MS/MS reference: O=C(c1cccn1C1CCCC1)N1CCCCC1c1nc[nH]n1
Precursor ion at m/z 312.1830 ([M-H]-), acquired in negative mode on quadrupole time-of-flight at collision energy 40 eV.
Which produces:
81.0326 ... 4; 109.0401 ... 28 (C5H5N2O-); 118.0405 ... 18 (C6H4N3-); 132.0563 ... 4 (C7H6N3-); 134.0721 ... 100 (C7H8N3-); 151.0992 ... 12 (C7H11N4-); 177.0780 ... 14 (C8H9N4O-); 312.1885 ... 4
Collision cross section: 184.9
